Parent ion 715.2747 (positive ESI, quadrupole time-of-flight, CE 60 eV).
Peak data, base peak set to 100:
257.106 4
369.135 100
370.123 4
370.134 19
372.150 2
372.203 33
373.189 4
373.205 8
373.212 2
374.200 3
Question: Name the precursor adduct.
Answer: [2M+Na]+
Question: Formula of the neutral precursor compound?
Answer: C20H18N4O2
Question: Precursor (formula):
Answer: C40H36N8NaO4+
Question: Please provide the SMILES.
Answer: c1(OCCCC#N)cccnc1NC(=O)c1cc(C)nc2ccccc12
